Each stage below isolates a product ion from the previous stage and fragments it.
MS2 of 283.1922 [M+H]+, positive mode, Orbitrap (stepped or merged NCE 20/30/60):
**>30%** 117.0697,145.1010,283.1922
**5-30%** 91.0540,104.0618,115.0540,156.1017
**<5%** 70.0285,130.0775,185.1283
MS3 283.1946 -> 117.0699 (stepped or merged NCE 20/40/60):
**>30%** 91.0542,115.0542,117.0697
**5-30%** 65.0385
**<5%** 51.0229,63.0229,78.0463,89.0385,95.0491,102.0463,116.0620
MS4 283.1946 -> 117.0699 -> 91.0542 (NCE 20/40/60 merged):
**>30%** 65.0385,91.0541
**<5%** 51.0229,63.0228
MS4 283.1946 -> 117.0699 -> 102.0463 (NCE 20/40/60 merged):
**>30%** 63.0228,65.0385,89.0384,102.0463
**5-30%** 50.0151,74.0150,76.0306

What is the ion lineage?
C17H23N4+ -(C8H14N4)-> C9H9+ -(C2H2)-> C7H7+
C17H23N4+ -(C8H14N4)-> C9H9+ -(CH3)-> C8H6+
Elemental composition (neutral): C17H22N4. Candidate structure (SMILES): c1nc2n(n1)CC(NCc1ccc(C3CCC3)cc1)CC2.
